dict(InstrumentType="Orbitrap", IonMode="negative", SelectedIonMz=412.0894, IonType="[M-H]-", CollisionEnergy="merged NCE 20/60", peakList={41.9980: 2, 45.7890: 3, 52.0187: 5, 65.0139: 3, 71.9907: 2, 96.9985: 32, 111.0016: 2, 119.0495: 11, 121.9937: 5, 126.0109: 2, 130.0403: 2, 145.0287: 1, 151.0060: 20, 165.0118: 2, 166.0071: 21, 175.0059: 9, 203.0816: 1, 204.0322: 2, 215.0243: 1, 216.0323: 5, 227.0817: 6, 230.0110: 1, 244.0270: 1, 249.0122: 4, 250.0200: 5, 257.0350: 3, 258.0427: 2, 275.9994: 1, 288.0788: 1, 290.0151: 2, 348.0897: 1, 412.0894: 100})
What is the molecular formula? C21H20ClN3O2S
Deduced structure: COc1ccc(CCC(=O)Nc2c3c(nn2-c2ccc(Cl)cc2)CSC3)cc1
